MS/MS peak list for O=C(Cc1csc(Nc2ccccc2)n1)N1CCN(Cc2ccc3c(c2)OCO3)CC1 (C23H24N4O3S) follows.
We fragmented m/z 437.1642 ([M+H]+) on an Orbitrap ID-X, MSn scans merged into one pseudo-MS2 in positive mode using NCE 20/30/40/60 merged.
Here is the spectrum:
strong (>30%): 51.0229 [C4H3+] 135.0437 [C8H7O2+] 437.1641 [C23H25N4O3S+]
medium (5-30%): 77.0385 [C6H5+] 79.0541 [C6H7+] 95.0490 [C6H7O+] 105.0334 [C7H5O+] 105.0446 [C6H5N2+]
weak (<5%): 53.0385 [C4H5+] 217.0430 [C11H9N2OS+] 221.1283 [C12H17N2O2+] 351.0795
